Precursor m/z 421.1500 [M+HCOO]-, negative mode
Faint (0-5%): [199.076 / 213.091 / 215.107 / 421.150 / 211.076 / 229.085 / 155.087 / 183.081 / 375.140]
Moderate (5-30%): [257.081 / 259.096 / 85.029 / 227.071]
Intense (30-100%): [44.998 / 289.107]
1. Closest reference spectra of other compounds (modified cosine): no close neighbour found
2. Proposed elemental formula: C20H24O7
3. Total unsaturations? 9
4. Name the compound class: Lipids and lipid-like molecules > Prenol lipids > Terpene lactones
5. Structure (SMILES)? C=C(C)C(=O)OC1C(C=O)=CCCC(CO)=CC2OC(=O)C(=C)C2C1OC
6. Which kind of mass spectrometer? Orbitrap ID-X
7. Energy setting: 15% (normalized)
